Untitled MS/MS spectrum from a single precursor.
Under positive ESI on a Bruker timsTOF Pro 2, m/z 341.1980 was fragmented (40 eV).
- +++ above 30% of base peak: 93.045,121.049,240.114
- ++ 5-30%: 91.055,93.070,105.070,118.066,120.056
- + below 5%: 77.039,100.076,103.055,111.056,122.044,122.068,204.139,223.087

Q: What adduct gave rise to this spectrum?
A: [M+H]+
Q: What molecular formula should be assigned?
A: C19H24N4O2
Q: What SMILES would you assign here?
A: Cc1cnc(C(=O)NCc2ccccc2CN2CCCC2CO)cn1
Q: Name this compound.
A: N-[(2-{[2-(hydroxymethyl)pyrrolidin-1-yl]methyl}phenyl)methyl]-5-methylpyrazine-2-carboxamide
